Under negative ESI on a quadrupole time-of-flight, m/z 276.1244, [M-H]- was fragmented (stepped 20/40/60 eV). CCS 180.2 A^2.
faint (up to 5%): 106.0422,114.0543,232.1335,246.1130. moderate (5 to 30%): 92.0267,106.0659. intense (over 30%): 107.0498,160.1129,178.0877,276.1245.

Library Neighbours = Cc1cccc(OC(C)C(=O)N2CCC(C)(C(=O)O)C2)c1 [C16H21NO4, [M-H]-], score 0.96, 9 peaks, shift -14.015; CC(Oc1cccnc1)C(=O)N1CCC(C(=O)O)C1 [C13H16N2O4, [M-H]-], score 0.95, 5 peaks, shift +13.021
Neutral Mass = 277.1314
Formula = C15H19NO4
Groups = carboxylic acid; amide; benzene ring; pyrrolidine
Smiles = Cc1cccc(OC(C)C(=O)N2CCC(C(=O)O)C2)c1
